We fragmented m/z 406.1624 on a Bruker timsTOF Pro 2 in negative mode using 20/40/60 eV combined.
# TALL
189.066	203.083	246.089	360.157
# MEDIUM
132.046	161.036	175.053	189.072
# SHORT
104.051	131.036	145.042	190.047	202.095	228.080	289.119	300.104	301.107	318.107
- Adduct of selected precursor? [M+HCOO]-
- Candidate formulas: C18H23N3O5 (+1.2 ppm), C9H22F3N9OS (+6.1 ppm), C17H26F2NO3P (+6.5 ppm), C14H29ClFNO6 (-7.1 ppm); 66 CHNOPSFCl formulas within 10 ppm
- Composition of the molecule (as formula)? C18H23N3O5
- Key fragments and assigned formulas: 360.157 C18H22N3O5-, 300.104 C15H14N3O4-, 246.089 C12H12N3O3-, 203.083 C11H11N2O2-, 189.066 C10H9N2O2-, 175.053 C9H7N2O2-, 161.036 C8H5N2O2-, 145.042 C8H5N2O-
- Structure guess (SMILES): CCn1c(=O)c2ccccc2n(CC(=O)NCCC(=O)OC(C)C)c1=O
